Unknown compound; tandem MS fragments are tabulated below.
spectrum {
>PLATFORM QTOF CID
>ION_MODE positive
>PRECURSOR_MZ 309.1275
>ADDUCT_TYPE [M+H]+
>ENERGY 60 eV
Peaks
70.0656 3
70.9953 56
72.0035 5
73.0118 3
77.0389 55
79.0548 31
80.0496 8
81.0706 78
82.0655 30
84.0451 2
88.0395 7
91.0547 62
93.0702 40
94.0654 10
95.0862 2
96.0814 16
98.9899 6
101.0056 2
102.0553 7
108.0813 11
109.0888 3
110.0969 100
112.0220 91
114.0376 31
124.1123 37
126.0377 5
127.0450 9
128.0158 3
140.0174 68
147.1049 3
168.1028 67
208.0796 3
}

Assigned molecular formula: C15H20N2O3S. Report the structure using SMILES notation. COC(=O)C1C2CCCC2CN1C(=O)c1sc(C)nc1C.
